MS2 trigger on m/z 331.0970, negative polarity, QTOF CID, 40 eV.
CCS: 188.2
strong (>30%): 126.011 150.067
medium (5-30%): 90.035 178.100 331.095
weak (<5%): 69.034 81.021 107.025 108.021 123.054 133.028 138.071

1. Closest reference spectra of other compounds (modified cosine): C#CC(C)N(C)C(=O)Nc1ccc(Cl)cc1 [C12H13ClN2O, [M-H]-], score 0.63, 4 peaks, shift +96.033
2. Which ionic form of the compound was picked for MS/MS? [M-H]-
3. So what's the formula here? C16H17ClN4O2
4. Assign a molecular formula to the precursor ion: C16H16ClN4O2-
5. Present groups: amide; lactam; benzene ring; pyrazole; aryl chloride
6. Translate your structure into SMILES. Cn1cc(N2CC(C(=O)Nc3ccccc3Cl)CCC2=O)cn1
7. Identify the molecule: N-(2-chlorophenyl)-1-(1-methyl-1H-pyrazol-4-yl)-6-oxopiperidine-3-carboxamide
